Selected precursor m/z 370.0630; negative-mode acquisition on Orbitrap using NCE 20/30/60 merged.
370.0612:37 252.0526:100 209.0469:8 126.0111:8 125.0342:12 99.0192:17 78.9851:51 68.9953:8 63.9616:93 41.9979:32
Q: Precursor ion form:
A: [M-H]-
Q: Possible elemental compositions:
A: C12H22Cl2F3NO2S (+0.6 ppm), C15H18ClN3O4S (-1.0 ppm), C15H24Cl2FNS2 (-2.3 ppm); 75 CHNOPSFCl formulas within 5 ppm
Q: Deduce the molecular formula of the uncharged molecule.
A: C15H18ClN3O4S
Q: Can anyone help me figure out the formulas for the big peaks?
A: 126.0111 C6H5ClN-; 41.9979 CNO-
Q: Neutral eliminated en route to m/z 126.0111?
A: C9H12N2O4S
Q: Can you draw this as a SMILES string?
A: O=C(CN1CCN(c2cccc(Cl)c2)C1=O)NC1CCS(=O)(=O)C1
